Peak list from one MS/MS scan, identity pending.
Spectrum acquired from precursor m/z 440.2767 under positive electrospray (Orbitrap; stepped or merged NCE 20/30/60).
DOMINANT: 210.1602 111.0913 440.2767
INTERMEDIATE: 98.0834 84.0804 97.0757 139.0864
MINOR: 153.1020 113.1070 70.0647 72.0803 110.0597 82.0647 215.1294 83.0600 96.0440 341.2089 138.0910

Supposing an [M+H]+ ion, M works out to 440.2767 - 1.0073 = 439.2694 Da.
5 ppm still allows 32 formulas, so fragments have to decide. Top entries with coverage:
C23H33N7O2 -0.3 ppm, 100%
C22H37N3O6 +2.7 ppm, 99%
C20H34FN7O3 -2.9 ppm, 100%
C21H38N5O3P -4.1 ppm, 100%
The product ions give C23H33N7O2 and C20H34FN7O3 the same support; formula: C23H33N7O2 (-0.3 ppm, RDBE 11).
Annotated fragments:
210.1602 C11H20N3O+, loss of C12H14N4O
153.1020 C8H13N2O+, loss of C15H21N5O
139.0864 C7H11N2O+, loss of C16H23N5O
113.1070 C6H13N2+, loss of C17H21N5O2
111.0913 C6H11N2+, loss of C17H23N5O2
98.0834 C5H10N2+, loss of C18H24N5O2
97.0757 C5H9N2+, loss of C18H25N5O2
84.0804 C5H10N+, loss of C18H24N6O2; tetrahydropyridinium (piperidine type)
70.0647 C4H8N+, loss of C19H26N6O2; pyrrolinium (proline/pyrrolidine immonium)
Observed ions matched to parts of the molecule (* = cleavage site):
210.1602 *CN1CCN(CC(=O)N2CCCC2)CC1
113.1070 *CN1CCN(C*)CC1
111.0913 *CN1CCN(C*)CC1
84.0804 *N1CCCCC1
Structure: C1CCCN(c2ccc(-c3noc(CN4CCN(CC(=O)N5CCCC5)CC4)n3)cn2)C1 (C23H33N7O2).
